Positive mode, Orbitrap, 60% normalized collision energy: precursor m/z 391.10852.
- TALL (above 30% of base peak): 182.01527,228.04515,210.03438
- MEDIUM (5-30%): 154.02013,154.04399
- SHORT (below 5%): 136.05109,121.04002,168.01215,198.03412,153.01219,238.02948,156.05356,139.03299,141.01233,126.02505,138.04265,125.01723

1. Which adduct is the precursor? [M+H]+
2. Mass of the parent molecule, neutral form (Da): 390.0998
3. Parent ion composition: C17H19N4O5S+
4. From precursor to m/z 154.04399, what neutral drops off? C11H11NO5
5. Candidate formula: C17H18N4O5S
6. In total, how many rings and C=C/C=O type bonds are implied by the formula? 11
7. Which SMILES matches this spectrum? COc1ccc(NC(=O)Cn2ncc3c(c2=O)N(C)C(=O)CS3)c(OC)c1
